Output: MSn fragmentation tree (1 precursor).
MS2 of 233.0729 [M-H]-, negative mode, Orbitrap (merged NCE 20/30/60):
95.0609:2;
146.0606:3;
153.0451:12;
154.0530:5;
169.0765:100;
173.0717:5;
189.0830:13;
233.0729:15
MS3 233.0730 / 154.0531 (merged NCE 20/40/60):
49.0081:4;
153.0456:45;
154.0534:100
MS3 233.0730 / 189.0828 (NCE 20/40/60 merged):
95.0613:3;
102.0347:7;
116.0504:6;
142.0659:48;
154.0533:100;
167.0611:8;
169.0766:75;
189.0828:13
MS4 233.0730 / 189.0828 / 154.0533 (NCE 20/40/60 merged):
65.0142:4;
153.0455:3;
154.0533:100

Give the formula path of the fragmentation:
C12H10FN2O2-, minus C2H4FO2 gives C10H6N2-
C12H10FN2O2-, minus CO2 gives C11H10FN2-, minus CH4F gives C10H6N2-
{"formula": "C12H11FN2O2", "smiles": "Cc1cc(C)n(-c2ccc(C(=O)O)cc2F)n1"}
